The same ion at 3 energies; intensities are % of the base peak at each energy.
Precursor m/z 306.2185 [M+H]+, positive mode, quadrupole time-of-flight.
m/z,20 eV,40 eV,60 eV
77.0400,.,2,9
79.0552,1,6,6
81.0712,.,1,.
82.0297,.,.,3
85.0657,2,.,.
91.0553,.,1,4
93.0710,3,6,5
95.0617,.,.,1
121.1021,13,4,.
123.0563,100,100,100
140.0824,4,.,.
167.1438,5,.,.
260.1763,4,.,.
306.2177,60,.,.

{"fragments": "123.0563 C6H7N2O+; 121.1021 C9H13+", "formula": "C17H27N3O2", "smiles": "CCOC1CC(NC(=O)c2cnn(C)c2C)C12CCCCC2"}
